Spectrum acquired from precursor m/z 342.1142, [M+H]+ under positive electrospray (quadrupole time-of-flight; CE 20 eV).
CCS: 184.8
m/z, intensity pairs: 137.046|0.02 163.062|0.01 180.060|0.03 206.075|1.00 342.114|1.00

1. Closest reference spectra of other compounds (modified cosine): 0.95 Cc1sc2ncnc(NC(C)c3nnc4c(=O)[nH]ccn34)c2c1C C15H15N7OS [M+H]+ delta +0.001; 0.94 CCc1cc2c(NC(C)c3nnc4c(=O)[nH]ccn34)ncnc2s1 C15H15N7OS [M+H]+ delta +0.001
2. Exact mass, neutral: 341.1059
3. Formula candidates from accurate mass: C9H20ClF4N5S (+1.5 ppm), C15H15N7OS (+3.1 ppm), C17H21F2NS2 (-4.2 ppm), C9H15ClF3N9 (-6.4 ppm), C13H25Cl2N3OS (-7.7 ppm); 72 CHNOPSFCl formulas within 10 ppm
4. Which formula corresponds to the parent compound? C15H15N7OS
5. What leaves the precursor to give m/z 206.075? C5H4N4O
6. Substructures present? thiophene; pyrimidine
7. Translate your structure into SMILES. n1nc2c(=O)[nH]ccn2c1C(C)Nc1nc(C)nc2scc(C)c12
8. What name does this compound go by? 3-[1-({2,5-dimethylthieno[2,3-d]pyrimidin-4-yl}amino)ethyl]-7H,8H-[1,2,4]triazolo[4,3-a]pyrazin-8-one
